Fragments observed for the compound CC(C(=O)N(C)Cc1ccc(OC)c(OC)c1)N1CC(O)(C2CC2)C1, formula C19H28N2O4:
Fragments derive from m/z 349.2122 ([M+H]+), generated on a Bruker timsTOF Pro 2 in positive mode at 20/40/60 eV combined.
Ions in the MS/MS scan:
{90.047=2 <C7H6+>;91.055=3 <C7H7+>;107.050=12 <C7H7O+>;135.045=4 <C8H7O2+>;136.052=2 <C8H8O2+>;140.108=45 <C8H14NO+>;151.076=100 <C9H11O2+>;349.213=21 <C19H29N2O4+>}
CCS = 182.0
